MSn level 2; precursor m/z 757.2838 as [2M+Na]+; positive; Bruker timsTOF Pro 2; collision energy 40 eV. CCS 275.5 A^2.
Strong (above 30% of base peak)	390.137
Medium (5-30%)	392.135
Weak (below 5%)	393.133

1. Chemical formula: C19H21N5OS
2. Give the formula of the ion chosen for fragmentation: C38H42N10NaO2S2+
3. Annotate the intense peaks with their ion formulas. 390.137 C19H21N5NaOS+
4. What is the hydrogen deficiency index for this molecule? 12
